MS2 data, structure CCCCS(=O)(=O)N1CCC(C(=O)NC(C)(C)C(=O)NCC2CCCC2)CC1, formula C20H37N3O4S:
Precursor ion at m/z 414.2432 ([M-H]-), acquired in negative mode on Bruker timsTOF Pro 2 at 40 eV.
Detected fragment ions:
79.983 / 15; 121.033 / 14; 121.040 / 3; 136.044 / 100; 148.046 / 3; 183.150 / 47; 209.129 / 9; 265.191 / 8; 277.189 / 6; 294.221 / 44; 414.243 / 9.
